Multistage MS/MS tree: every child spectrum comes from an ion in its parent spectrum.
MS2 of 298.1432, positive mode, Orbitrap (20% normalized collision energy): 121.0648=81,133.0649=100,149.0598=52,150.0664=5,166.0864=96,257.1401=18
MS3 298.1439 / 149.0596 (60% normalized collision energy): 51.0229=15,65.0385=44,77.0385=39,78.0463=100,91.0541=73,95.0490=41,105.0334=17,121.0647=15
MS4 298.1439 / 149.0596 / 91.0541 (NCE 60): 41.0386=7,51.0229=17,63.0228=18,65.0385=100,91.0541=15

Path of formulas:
C18H20NO3+, minus C9H11NO gives C9H9O2+, minus C2H2O2 gives C7H7+
1. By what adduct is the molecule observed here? [M+H]+
2. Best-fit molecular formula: C18H19NO3
3. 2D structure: COc1cccc(CC(=O)NC2c3ccccc3CC2O)c1
